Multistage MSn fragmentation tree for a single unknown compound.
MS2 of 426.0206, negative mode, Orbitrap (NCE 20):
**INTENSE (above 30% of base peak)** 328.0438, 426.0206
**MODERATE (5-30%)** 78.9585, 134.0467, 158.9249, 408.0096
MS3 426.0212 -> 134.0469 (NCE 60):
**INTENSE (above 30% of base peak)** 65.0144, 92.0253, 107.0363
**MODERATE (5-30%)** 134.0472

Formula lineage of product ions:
C10H14N5O10P2- -(C5H10O10P2)-> C5H4N5-
adduct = [M-H]-
formula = C10H15N5O10P2
class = Purine nucleotides / Purine ribonucleotides
np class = Carbohydrates; Nucleosides
smiles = Nc1ncnc2c1ncn2C1OC(COP(=O)(O)OP(=O)(O)O)C(O)C1O
name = Adenosine 5'-diphosphate
